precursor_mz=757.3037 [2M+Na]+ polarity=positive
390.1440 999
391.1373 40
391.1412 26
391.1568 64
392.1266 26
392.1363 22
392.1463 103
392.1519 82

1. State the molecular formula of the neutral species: C17H25N3O4S
2. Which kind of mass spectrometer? Bruker timsTOF Pro 2
3. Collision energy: 40 eV
4. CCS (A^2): 263.1
